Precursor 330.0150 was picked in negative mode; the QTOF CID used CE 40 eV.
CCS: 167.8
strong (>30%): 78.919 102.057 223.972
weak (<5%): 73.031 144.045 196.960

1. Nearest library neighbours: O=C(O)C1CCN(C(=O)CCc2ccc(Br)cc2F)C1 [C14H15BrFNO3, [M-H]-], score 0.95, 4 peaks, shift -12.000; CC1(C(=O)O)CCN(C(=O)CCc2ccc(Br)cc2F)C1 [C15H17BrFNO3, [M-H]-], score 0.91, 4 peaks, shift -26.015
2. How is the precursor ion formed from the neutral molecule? [M-H]-
3. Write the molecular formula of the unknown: C13H15BrFNO3
4. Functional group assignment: carboxylic acid; amide; benzene ring; aryl fluoride; aryl bromide
5. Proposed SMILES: CC(CNC(=O)CCc1ccc(Br)cc1F)C(=O)O
